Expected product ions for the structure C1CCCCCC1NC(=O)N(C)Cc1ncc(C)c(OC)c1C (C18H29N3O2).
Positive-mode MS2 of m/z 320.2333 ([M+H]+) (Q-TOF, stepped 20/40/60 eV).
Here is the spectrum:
mz & int & assignment \\
181.134 & 999 & C10H17N2O+ \\
150.092 & 489 & C9H12NO+ \\
120.082 & 340 & C8H10N+ \\
93.070 & 135 & C7H9+ \\
77.039 & 100 &  \\
207.113 & 53 & C11H15N2O2+ \\
91.055 & 50 & C7H7+ \\
320.233 & 23 & C18H30N3O2+ \\
CCS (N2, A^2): 185.4
